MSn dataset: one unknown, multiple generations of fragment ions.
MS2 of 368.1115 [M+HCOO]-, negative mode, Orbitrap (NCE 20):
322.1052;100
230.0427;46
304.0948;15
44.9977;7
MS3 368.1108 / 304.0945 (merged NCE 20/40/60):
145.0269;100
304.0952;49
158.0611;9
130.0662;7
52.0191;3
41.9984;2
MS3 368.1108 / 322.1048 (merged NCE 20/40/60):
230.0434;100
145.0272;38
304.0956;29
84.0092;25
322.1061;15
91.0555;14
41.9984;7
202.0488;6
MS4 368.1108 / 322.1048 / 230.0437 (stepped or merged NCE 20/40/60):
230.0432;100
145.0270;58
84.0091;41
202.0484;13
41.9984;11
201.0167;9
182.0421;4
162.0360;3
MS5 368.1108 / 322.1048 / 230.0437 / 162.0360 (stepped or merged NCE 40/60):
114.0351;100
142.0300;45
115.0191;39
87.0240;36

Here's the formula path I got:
C18H17F3NO4-, minus CH4O3 gives C17H13F3NO-
C18H17F3NO4-, minus CH2O2 gives C17H15F3NO2-, minus C7H8 gives C10H7F3NO2-, minus CH2F2O gives C9H5FNO-
1. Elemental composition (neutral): C17H16F3NO2
2. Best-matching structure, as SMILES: O=C(NCC(O)Cc1ccccc1)c1cccc(C(F)(F)F)c1
3. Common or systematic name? N-(2-hydroxy-3-phenylpropyl)-3-(trifluoromethyl)benzamide
